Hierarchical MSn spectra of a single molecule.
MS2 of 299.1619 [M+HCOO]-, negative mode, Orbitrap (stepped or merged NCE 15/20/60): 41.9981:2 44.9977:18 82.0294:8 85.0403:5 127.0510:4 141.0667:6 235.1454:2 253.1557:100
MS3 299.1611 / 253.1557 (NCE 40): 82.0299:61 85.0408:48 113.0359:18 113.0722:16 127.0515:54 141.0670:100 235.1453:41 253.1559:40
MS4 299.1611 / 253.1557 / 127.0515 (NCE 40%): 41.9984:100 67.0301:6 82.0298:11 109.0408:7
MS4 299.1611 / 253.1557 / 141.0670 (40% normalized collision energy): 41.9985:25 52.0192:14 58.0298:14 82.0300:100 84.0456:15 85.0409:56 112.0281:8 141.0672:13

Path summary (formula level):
C14H23N2O5-, minus CH2O2 gives C13H21N2O3-, minus C8H14O gives C5H7N2O2-
C14H23N2O5-, minus CH2O2 gives C13H21N2O3-, minus C7H12O gives C6H9N2O2-
Formula	C13H22N2O3
Smiles	CC1CCCC(O)(CNC(=O)C2CCC(=O)N2)C1
